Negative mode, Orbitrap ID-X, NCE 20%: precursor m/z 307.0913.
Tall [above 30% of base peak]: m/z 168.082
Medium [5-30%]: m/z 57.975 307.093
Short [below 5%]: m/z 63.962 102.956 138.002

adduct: [M-H]-
candidate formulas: C18H16N2OS (+0.8 ppm), C17H18ClFO2 (+2.1 ppm), C10H20F3O5P (-4.8 ppm); 25 CHNOPSFCl formulas within 5 ppm
formula: C18H16N2OS
precursor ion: C18H15N2OS-
fragments: 168.082 C12H10N-, 138.002 C6H4NOS-, 57.975 CNS-
smiles: S=C(NCc1ccco1)Nc1ccc(-c2ccccc2)cc1
